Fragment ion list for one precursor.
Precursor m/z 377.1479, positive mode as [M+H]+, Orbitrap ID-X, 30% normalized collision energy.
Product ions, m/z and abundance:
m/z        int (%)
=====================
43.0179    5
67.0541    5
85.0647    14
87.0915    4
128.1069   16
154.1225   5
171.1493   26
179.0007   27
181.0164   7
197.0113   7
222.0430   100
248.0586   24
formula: C17H21ClN6O2
smiles: n1(-c2ccc(Cl)cc2C(=O)N2CCN(CC3CCCO3)CC2)cnnn1
